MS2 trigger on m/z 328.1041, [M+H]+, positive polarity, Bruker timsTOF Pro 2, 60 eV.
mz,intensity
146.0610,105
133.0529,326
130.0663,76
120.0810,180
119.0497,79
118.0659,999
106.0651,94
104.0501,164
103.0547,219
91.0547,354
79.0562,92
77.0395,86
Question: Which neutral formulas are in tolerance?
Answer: C15H21NO3S2 (+1.6 ppm), C8H19ClN7O3P (-2.2 ppm), C18H15ClFN3 (+9.1 ppm), C15H14ClN7 (-9.5 ppm), C11H23ClN3O2PS (+9.5 ppm); 57 CHNOPSFCl formulas within 10 ppm
Question: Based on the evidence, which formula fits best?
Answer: C15H21NO3S2
Question: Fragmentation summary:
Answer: 133.0529 C8H7NO+; 118.0659 C8H8N+; 91.0547 C7H7+
Question: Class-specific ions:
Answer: 91.0547 = benzyl/tropylium, 77.0395 = phenyl
Question: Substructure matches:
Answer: amide; sulfone; thioether; benzene ring
Question: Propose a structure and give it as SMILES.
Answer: CSCc1cccc(NC(=O)CS(=O)(=O)C2CCCC2)c1
